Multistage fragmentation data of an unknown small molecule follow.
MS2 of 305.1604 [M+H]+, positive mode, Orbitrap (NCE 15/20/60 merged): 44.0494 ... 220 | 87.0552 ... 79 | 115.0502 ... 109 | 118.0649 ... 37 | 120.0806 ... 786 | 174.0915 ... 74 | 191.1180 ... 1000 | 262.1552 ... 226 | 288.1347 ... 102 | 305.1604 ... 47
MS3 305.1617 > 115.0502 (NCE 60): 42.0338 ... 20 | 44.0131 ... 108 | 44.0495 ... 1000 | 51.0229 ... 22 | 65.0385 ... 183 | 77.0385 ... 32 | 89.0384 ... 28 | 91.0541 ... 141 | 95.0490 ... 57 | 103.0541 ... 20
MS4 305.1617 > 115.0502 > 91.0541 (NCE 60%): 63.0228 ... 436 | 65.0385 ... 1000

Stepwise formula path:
C15H21N4O3+ -(C11H14N2O)-> C4H7N2O2+
Formula	C15H20N4O3
Smiles	c1(C)ccc(N2CCC(NC(=O)C(C)NC(N)=O)C2=O)cc1
